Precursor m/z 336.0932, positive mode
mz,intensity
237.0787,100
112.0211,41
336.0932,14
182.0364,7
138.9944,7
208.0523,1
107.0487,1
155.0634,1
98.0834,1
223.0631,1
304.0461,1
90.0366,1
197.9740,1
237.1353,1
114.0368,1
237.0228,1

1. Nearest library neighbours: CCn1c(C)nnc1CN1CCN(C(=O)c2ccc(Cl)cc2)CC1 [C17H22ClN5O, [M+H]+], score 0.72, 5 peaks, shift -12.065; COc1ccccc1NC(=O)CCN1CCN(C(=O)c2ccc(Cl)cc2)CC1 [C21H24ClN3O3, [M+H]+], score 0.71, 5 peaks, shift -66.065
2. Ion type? [M+H]+
3. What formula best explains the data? C16H18ClN3OS
4. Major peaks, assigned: 237.0787 C12H14ClN2O+, 182.0364 C9H9ClNO+, 138.9944 C7H4ClO+, 112.0211 C5H6NS+
5. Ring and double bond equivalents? 9
6. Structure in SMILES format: Cc1csc(CN2CCN(C(=O)c3cccc(Cl)c3)CC2)n1
7. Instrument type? Orbitrap ID-X
8. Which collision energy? 30% (normalized)
